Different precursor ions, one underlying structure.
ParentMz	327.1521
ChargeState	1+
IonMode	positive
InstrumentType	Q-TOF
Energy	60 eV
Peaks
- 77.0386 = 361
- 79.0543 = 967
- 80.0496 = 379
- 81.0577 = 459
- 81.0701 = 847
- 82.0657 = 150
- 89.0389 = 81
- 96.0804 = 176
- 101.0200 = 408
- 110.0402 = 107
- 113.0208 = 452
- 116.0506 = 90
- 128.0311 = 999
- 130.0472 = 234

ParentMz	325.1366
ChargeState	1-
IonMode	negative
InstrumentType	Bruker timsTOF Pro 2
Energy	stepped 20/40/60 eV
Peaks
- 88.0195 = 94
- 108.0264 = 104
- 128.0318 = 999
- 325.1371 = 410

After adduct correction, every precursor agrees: 326.1448 from 327.1521 as [M+H]+, 326.1439 from 325.1366 as [M-H]-.
formula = C16H20F2N2O3
fragments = from the [M-H]- precursor, 128.0318 C6H4F2N-; 88.0195 C6H2N-
smiles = CCOC1CC(NC(=O)C(=O)Nc2cc(F)cc(F)c2)C1(C)C
